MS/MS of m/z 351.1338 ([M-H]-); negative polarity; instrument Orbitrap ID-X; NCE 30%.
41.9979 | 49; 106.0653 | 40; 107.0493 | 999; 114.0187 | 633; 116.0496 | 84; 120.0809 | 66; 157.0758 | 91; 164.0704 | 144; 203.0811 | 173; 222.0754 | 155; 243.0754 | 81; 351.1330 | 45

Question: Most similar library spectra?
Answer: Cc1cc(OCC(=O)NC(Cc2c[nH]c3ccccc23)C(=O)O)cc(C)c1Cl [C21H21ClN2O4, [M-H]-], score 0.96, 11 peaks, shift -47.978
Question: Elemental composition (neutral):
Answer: C20H20N2O4
Question: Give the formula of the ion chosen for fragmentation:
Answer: C20H19N2O4-
Question: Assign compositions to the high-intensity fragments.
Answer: 203.0811 C11H11N2O2-, 114.0187 C4H4NO3-, 107.0493 C7H7O-
Question: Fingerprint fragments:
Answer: 41.9979 = cyanate
Question: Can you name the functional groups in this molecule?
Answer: carboxylic acid; amide; benzene ring; indole
Question: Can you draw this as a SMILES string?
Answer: Cc1ccccc1OCC(=O)NC(Cc1c[nH]c2ccccc12)C(=O)O
